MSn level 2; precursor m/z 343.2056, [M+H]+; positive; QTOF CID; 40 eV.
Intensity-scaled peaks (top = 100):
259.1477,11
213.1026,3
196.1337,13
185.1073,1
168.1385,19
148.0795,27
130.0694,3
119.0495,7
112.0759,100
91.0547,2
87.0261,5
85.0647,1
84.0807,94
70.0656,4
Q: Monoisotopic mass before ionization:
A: 342.1977
Q: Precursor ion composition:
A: C17H31N2O3S+
Q: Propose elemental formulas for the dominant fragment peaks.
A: 196.1337 C11H18NO2+, 168.1385 C10H18NO+, 148.0795 C6H14NOS+, 112.0759 C6H10NO+, 84.0807 C5H10N+
Q: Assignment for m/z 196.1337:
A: C11H18NO2+
Q: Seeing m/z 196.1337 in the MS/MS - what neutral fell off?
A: C6H13NOS
Q: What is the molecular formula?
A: C17H30N2O3S
Q: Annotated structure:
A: C1CC(C(=O)N2CCS(=O)C(C)C2C)CN(C(=O)C(C)CC)C1
